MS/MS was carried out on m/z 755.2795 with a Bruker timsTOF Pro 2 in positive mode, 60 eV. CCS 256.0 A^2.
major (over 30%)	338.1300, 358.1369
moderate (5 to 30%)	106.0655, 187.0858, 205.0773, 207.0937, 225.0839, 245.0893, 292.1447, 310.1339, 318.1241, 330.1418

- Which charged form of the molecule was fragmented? [2M+H]+
- From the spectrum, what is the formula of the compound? C19H18F3N3O2
- In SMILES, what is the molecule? CC(=O)Nc1ccc(NC2CCN(c3ccccc3)C2=O)c(C(F)(F)F)c1
